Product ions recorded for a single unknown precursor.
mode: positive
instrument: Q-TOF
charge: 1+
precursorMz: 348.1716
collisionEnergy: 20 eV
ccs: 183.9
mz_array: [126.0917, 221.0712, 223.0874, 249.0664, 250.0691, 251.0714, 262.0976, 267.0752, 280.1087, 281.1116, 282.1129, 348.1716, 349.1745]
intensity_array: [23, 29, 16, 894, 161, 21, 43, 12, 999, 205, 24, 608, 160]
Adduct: [M+H]+
Neutral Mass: 347.1634
Precursor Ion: C21H22N3O2+
Formula: C21H21N3O2
Rdbe: 13
Groups: amide, benzene ring
Smiles: CN(C(=O)c1nn(-c2ccccc2)c(=O)c2ccccc12)C1CCCC1
